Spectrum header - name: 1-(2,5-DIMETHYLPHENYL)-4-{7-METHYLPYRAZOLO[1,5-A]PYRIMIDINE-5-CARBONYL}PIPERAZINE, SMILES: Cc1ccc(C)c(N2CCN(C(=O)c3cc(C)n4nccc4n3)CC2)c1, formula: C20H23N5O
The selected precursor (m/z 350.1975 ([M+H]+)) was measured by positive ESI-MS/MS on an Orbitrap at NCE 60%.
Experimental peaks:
106.0395|0.05,132.0555|0.11 [C7H6N3+],133.0885|0.12 [C9H11N+],148.1120|0.09 [C10H14N+],150.0661|1.00,159.0665|0.10 [C8H7N4+],199.0979|0.14 [C11H11N4+],203.0931|0.11 [C10H11N4O+],229.1090|0.13 [C12H13N4O+],289.1454|0.05,307.1564|0.07 [C18H19N4O+]
